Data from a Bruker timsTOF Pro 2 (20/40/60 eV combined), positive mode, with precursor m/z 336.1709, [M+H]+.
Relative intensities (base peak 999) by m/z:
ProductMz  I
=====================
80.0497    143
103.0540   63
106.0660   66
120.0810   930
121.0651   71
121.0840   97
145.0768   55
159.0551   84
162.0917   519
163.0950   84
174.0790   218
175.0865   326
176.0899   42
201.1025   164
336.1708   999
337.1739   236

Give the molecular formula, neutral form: C20H21N3O2. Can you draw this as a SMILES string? CC(=O)Nc1ccc(C(C)Nc2ccc3nc(C4CC4)oc3c2)cc1. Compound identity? N-(4-{1-[(2-cyclopropyl-1,3-benzoxazol-6-yl)amino]ethyl}phenyl)acetamide.
